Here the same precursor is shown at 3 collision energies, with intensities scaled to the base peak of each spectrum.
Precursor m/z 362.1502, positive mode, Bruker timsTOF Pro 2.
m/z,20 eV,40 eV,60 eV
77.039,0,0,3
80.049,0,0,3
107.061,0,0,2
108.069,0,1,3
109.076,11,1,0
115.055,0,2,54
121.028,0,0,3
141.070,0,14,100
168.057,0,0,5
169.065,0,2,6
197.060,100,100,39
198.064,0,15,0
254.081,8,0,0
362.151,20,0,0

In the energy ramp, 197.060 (C13H9O2+) starts as the base peak and 141.070 (C11H9+) ends as it.
Ion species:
[M+H]+
Note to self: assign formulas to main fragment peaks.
197.060 C13H9O2+, 141.070 C11H9+, 109.076 C6H9N2+
MolecularFormula:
C21H19N3O3
Best-matching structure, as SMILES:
O=C(CNC(=O)c1ccc(Oc2ccccc2)cc1)NCc1ccncc1
